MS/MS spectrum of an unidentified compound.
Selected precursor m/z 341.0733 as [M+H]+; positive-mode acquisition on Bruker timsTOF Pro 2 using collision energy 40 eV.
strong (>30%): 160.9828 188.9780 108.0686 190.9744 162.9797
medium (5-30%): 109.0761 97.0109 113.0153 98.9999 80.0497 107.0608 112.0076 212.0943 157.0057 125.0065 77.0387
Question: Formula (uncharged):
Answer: C15H17ClN2O3S
Question: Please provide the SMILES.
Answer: CCOc1cc(C)c(Cl)cc1S(=O)(=O)Nc1ncccc1C
Question: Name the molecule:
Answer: 5-chloro-2-ethoxy-4-methyl-N-(3-methylpyridin-2-yl)benzene-1-sulfonamide
